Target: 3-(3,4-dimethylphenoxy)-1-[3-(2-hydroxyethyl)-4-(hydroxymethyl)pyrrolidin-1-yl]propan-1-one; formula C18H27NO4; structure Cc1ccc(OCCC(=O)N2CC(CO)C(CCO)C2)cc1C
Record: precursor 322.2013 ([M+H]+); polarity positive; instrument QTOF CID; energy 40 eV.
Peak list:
81.070 31
105.070 17
110.097 19
111.081 18
128.108 22
135.081 41
146.118 93
200.129 100
CCS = 186.4
